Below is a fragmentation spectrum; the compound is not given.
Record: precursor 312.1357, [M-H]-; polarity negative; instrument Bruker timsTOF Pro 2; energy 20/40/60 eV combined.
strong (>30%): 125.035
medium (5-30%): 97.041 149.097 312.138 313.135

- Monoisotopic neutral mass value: 313.1426
- Which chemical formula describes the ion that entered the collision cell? C17H18N3O3-
- Top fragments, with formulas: 125.035 C5H5N2O2-; 97.041 C4H5N2O-
- Which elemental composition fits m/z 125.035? C5H5N2O2-
- Which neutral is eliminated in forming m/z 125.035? C12H13NO
- Based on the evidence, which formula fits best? C17H19N3O3
- Total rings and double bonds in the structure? 10
- Substructures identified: carboxylic acid, amide, benzene ring, pyrazole
- Inferred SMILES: Cn1nc(C(=O)O)cc1C(=O)NC1CC(C)(c2ccccc2)C1
